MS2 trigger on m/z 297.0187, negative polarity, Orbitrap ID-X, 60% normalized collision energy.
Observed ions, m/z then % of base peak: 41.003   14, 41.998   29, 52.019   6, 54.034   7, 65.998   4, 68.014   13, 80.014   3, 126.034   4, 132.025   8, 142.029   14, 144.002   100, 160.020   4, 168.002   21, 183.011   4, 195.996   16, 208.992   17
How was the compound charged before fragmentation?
[M-H]-
Formulas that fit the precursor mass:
C11H7F5O4 (-1.6 ppm), C11H8ClFN4O3 (-3.1 ppm), C9H8Cl2N8 (+3.6 ppm), C12H6N6O2S (-4.4 ppm), C6H10F4N2O5S (+4.4 ppm); 37 CHNOPSFCl formulas within 5 ppm
MolecularFormula:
C11H8ClFN4O3
Major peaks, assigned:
144.002 C6H4ClFN-, 41.998 CNO-, 41.003 C2HO-
How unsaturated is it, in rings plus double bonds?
9
Deduced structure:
O=C(O)Cn1cc(C(=O)Nc2ccc(Cl)c(F)c2)nn1
